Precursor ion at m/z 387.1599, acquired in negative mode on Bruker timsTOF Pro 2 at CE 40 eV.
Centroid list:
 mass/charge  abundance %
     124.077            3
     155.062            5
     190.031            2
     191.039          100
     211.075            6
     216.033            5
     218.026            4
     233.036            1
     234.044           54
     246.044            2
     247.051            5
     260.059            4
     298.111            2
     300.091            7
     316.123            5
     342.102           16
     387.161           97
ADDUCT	[M-H]-
FORMULA	C20H25ClN4O2
FRAGMENTS	342.102 C18H17ClN3O2-; 316.123 C17H19ClN3O-; 300.091 C16H15ClN3O-; 260.059 C13H11ClN3O-; 234.044 C11H9ClN3O-; 216.033 C11H7ClN3-; 191.039 C10H8ClN2-; 155.062 C10H7N2-
NEUTRAL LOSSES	C2H7N (dimethylamine or ethylamine) to 342.102
SMILES	CCNC(=O)CC1CCCCN1C(=O)c1nc(-c2cccc(Cl)c2)[nH]c1C
